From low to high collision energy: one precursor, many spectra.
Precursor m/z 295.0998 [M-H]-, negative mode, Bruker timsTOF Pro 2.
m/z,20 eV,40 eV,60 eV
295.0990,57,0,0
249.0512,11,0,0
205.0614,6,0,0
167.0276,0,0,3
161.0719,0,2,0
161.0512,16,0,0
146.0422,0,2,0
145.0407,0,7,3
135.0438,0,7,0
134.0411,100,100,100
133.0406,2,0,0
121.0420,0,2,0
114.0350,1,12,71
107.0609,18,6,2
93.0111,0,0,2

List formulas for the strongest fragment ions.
161.0512 C9H6FN2-; 107.0609 C6H7N2-
Suggest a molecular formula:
C16H13FN4O
What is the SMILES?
Cc1ncccc1NC(=O)c1cc(F)ccc1-n1cccn1
